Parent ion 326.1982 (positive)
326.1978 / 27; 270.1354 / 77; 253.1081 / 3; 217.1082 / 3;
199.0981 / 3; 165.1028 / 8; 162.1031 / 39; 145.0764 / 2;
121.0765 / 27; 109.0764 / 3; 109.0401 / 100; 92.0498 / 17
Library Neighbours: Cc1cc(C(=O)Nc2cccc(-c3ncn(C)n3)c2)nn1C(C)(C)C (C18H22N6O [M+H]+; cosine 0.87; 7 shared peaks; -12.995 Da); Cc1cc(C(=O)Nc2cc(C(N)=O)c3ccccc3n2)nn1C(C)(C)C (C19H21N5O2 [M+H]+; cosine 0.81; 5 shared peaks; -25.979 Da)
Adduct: [M+H]+
Neutral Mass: 325.1903
Candidate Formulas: C10H25ClFN9 (+1.2 ppm), C18H23N5O (+2.0 ppm), C10H27N7O3S (+4.0 ppm), C13H23F4N5 (+6.0 ppm), C12H28ClN5O3 (+8.8 ppm); 21 CHNOPSFCl formulas within 10 ppm
Formula: C18H23N5O
Precursor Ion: C18H24N5O+
Fragments: 270.1354 C14H16N5O+, 162.1031 C9H12N3+, 121.0765 C7H9N2+, 109.0401 C5H5N2O+, 92.0498 C6H6N+
Smiles: Cc1cc(C(=O)N(CCC#N)Cc2ccccn2)nn1C(C)(C)C
Instrument: Bruker timsTOF Pro 2
Collision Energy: 20/40/60 eV combined
Ccs: 178.6
